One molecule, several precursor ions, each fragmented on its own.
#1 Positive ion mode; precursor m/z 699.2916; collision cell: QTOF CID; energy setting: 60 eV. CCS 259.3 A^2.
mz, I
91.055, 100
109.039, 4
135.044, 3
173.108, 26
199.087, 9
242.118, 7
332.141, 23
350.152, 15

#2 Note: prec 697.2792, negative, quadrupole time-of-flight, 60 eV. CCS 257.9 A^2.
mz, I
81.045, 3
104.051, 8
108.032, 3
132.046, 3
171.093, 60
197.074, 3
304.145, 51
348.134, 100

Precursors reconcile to 349.1422 from 699.2916 as [2M+H]+, 349.1432 from 697.2792 as [2M-H]-.
1. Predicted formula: C20H19N3O3
2. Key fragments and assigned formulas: from the [2M+H]+ precursor, 332.141 C20H18N3O2+, 199.087 C12H11N2O+, 173.108 C11H13N2+, 109.039 C5H5N2O+, 91.055 C7H7+
3. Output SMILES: Cc1c(C(=O)NCc2cccc(C(=O)O)c2)cnn1Cc1ccccc1
